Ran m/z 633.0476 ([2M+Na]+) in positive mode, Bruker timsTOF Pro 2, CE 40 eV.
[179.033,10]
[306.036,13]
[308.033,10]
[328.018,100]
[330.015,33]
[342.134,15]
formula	C12H13ClFNO3S
